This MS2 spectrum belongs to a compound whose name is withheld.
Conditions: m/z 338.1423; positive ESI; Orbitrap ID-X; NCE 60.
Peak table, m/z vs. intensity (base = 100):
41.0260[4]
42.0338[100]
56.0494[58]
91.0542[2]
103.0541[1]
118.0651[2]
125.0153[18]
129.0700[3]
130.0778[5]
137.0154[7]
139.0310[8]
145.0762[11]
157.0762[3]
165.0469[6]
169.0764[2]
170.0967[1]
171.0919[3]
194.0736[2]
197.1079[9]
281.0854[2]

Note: [M+H]+ assumed; M = 338.1423 - 1.0073 = 337.1350 Da.
Within 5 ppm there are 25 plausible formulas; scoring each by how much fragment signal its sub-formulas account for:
C20H20ClN3 +1.3 ppm, 99%
C16H21FN3O2P -1.5 ppm, 100%
C17H21ClFN3O -2.1 ppm, 100%
C11H24N5O3PS +3.8 ppm, 90%
C13H22F2N3O3P -4.9 ppm, 90%
Candidate C20H20ClN3 preferred (+1.3 ppm, RDBE 12); candidates such as C16H21FN3O2P achieve the same coverage only with more heteroatom kinds.
Working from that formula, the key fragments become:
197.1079 C13H13N2+, loss of C7H8ClN
165.0469 C10H10Cl+, loss of C10H11N3
145.0762 C9H9N2+, loss of C11H12ClN
139.0310 C8H8Cl+, loss of C12H13N3
137.0154 C8H6Cl+, loss of C12H15N3
130.0778 C10H10+, loss of C10H11ClN3
125.0153 C7H6Cl+, loss of C13H15N3; chlorobenzyl
56.0494 C3H6N+, loss of C17H15ClN2
42.0338 C2H4N+, loss of C18H17ClN2
Fragmentation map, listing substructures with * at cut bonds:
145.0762 *c1ccc(-c2cn[nH]c2)cc1
Ontology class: Benzene and substituted derivatives / Diphenylmethanes
We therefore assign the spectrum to Clc1ccc(C2(c3ccc(-c4cn[nH]c4)cc3)CCNCC2)cc1, a compound of formula C20H20ClN3.
